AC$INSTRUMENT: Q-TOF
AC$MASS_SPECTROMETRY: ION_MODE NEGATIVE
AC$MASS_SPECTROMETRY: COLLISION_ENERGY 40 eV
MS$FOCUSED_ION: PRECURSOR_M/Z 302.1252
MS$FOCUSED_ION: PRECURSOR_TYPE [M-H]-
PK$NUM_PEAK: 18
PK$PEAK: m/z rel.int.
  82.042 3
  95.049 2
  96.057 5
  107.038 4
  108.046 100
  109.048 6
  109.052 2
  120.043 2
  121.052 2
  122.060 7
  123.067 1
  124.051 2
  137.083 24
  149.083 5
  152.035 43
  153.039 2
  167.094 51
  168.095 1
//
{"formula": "C14H17N5O3", "smiles": "Cc1n[nH]c(C2CN(C(=O)c3cncc(C)c3O)CCO2)n1"}
